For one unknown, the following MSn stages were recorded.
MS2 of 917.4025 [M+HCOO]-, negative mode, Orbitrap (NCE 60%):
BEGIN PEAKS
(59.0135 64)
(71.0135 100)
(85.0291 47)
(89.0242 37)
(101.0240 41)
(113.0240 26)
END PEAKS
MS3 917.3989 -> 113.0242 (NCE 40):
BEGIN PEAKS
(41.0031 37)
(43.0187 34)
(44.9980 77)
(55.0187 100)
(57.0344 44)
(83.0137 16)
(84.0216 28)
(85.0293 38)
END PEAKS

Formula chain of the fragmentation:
C43H65O21- -(C38H60O18)-> C5H5O3-
FORMULA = C42H64O19
SMILES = OC12CCC(C3=CC(=O)OC3)C1(C)CCC1C2CCC2CC(OC3OC(C)C(OC4OC(COC5OC(CO)C(O)C(O)C5O)C(O)C(O)C4O)C(OC)C3O)CCC21C=O
NAME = Thevetin A
